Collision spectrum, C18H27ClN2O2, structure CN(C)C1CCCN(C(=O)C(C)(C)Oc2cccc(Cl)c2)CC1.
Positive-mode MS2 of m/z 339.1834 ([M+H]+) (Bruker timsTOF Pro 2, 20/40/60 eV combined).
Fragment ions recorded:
large [>30%]: 339.184 [C18H28ClN2O2+] 98.097 [C6H12N+] 169.042 [C9H10ClO+] 96.081 [C6H10N+] 166.123 [C10H16NO+]. medium [5-30%]: 294.126 [C16H21ClNO2+] 129.010 [C6H6ClO+].
Ion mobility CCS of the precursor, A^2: 174.9
